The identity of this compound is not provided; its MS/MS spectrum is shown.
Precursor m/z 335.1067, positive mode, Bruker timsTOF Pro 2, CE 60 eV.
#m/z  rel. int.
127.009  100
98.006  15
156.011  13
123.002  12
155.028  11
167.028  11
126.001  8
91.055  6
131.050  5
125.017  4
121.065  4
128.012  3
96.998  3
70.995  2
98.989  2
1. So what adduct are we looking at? [M+H]+
2. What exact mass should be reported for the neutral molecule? 334.0987
3. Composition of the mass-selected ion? C16H19N2O4S+
4. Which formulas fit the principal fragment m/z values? 156.011 C6H6NO2S+; 155.028 C6H7N2OS+; 127.009 C5H5NOS+; 123.002 C5H3N2S+; 98.006 C4H4NS+
5. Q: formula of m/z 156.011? C6H6NO2S+
6. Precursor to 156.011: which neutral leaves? C10H13NO2
7. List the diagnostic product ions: 91.055 = benzyl/tropylium
8. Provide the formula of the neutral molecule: C16H18N2O4S
9. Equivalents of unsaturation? 9
10. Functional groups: amide, alcohol, methoxy, benzene ring, thiazole
11. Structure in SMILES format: COCc1nc(C(=O)N2CCOc3ccccc3C2CO)cs1
